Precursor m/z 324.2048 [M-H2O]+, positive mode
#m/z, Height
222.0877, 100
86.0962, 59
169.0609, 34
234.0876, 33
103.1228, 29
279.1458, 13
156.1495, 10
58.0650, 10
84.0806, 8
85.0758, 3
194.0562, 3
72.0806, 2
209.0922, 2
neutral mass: 342.2168
candidate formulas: C10H30N8O3S (-0.7 ppm), C18H34N2S2 (-1.3 ppm), C18H26N6O (-2.6 ppm), C20H35ClS (+3.3 ppm); 13 CHNOPSFCl formulas within 5 ppm
formula: C18H26N6O
fragments: 86.0962 C5H12N+, 85.0758 C4H9N2+, 84.0806 C5H10N+, 58.0650 C3H8N+
smiles: n1cnc2c(ncn2C)c1N1CCCC1C(=O)NCC1CCCCC1
instrument: Orbitrap ID-X
collision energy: NCE 30
